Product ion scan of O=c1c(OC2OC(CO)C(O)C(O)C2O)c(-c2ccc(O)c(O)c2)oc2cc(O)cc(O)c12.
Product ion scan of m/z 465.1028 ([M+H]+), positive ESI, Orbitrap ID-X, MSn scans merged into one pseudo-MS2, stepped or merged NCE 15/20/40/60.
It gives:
faint (below 5%):
68.9971 [C3HO2+] / 69.0335 [C4H5O+] / 145.0493 [C6H9O4+] / 155.0493 / 165.0186 [C8H5O4+] / 201.0550
moderate (5-30%):
85.0283 [C4H5O2+] / 137.0236 / 153.0184 [C7H5O4+] / 229.0500 / 257.0448 [C14H9O5+]
intense (above 30% of base peak):
303.0503 [C15H11O7+]
